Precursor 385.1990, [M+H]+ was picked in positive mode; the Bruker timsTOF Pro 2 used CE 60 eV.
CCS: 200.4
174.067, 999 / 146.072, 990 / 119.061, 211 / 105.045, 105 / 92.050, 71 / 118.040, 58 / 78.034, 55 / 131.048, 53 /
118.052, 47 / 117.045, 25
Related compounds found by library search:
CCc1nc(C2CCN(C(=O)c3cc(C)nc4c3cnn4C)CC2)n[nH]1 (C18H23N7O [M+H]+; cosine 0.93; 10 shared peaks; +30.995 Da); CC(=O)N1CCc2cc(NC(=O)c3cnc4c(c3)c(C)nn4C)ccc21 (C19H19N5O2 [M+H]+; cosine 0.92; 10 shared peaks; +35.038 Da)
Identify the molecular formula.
C19H24N6O3
Groups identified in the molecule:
amide; imide; urea; pyridine; pyrazole
Structure, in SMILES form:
C(CCNC(=O)c1cnc2c(c1)c(C)nn2C)N1C(=O)NC2(CCCC2)C1=O
